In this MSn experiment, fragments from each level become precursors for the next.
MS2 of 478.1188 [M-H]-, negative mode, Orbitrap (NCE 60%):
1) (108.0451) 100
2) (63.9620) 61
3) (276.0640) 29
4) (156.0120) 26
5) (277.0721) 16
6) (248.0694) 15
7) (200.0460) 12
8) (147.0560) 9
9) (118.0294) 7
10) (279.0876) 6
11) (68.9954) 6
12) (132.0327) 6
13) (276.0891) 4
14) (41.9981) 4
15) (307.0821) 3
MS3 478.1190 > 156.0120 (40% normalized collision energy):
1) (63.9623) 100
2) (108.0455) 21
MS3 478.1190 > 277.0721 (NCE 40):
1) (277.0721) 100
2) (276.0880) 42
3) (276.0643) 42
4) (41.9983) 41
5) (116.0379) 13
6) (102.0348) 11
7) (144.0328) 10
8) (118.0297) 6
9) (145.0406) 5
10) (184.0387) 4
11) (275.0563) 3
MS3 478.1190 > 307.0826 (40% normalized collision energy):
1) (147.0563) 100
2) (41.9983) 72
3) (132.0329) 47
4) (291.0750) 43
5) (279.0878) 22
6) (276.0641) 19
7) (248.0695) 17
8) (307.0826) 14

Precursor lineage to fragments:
C23H20N5O5S- -(C17H14N4O3)-> C6H6NO2S-
C23H20N5O5S- -(C8H11NO3S)-> C15H9N4O2-
C23H20N5O5S- -(C7H9NO2S)-> C16H11N4O3-
- From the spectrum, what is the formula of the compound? C23H21N5O5S
- Compound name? Avosentan
- Identify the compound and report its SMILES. COc1ccccc1Oc1c(NS(=O)(=O)c2ccc(C)cn2)nc(-c2ccncc2)nc1OC
